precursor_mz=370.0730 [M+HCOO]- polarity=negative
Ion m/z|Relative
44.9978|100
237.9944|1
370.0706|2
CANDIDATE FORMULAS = C15H17Cl2N3O (-0.2 ppm), C10H14ClF2N5O3 (-1.6 ppm), C8H18F2NO8P (+3.0 ppm), C11H18ClFN3O3P (-3.2 ppm), C19H8FN5 (-4.8 ppm); 37 CHNOPSFCl formulas within 5 ppm
FORMULA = C15H17Cl2N3O
NAME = Diniconazole
SMILES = CC(C)(C)C(O)C(=Cc1ccc(Cl)cc1Cl)n1cncn1
INSTRUMENT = Orbitrap ID-X
COLLISION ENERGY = NCE 15%
